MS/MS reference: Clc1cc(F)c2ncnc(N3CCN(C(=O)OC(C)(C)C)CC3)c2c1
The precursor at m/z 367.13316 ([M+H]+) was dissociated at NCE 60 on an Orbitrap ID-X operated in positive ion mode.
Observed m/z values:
56.04936=54 [C3H6N+]|70.06489=30 [C4H8N+]|71.06016=36|85.07582=138 [C4H9N2+]|183.01188=257 [C8H5ClFN2+]|197.02750=215|198.02300=36 [C8H6ClFN3+]|224.03866=580 [C10H8ClFN3+]|267.08077=1000 [C12H13ClFN4+]|311.07078=34 [C13H13ClFN4O2+]
